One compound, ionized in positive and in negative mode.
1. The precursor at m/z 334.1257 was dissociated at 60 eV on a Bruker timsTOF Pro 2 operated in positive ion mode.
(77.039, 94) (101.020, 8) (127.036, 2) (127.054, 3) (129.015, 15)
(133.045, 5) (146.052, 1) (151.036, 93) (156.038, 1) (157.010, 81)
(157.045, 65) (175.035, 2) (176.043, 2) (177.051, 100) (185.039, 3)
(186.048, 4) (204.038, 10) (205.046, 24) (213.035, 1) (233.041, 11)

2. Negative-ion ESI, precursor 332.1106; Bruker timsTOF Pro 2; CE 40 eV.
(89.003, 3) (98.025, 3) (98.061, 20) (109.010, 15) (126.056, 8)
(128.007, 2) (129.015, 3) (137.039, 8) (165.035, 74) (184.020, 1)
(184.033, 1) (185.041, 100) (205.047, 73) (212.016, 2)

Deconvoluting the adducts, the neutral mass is 333.1184 from 334.1257 as [M+H]+, 333.1179 from 332.1106 as [M-H]-.
Assigned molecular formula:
C18H17F2NO3
For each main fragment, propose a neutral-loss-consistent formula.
from the [M+H]+ precursor, 205.046 C12H7F2O+, 177.051 C11H7F2+, 157.045 C11H6F+, 157.010 C7H3F2O2+, 129.015 C6H3F2O+
What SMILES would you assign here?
O=C(NCC1(O)CCC1)c1cc(F)c(Oc2ccccc2)c(F)c1
